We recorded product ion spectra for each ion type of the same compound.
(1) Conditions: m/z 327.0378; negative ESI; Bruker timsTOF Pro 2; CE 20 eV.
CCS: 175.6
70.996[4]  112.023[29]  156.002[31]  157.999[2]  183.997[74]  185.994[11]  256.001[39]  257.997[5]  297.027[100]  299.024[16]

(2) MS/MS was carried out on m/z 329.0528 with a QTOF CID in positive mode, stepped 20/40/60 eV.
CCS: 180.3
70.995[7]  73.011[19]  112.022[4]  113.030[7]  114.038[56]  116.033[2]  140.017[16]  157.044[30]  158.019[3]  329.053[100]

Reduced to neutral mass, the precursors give 328.0451 from 327.0378 as [M-H]-, 328.0455 from 329.0528 as [M+H]+.
Formula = C14H14ClFN2O2S
Fragments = from the [M+H]+ precursor, 114.038 C5H8NS+; 112.022 C5H6NS+
Smiles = Cc1nc(C)c(C(=O)NC(CO)c2ccc(Cl)c(F)c2)s1
